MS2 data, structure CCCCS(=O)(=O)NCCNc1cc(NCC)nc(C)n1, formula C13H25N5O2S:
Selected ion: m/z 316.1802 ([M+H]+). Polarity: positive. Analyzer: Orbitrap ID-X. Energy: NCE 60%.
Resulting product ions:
44.0493:59% C2H6N+; 110.0710:59% C5H8N3+; 137.0945:47% C7H11N3+; 138.0897:77% C6H10N4+; 151.0976:41% C7H11N4+; 165.1133:100% C8H13N4+; 166.1211:76% C8H14N4+; 179.1290:99% C9H15N4+
